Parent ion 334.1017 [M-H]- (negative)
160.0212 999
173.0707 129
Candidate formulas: C11H18F5N3OS (-0.3 ppm), C19H17N3OS (-0.8 ppm), C11H19ClFN7S (-1.6 ppm), C16H15F2N3O3 (+2.5 ppm); 32 CHNOPSFCl formulas within 5 ppm. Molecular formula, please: C19H17N3OS. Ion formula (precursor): C19H16N3OS-. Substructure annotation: thioether, benzene ring, pyridine, imidazole. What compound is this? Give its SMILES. O=c1[nH]c2ccccc2n1CCCSc1cccc2cccnc12. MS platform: Orbitrap ID-X. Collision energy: NCE 30.
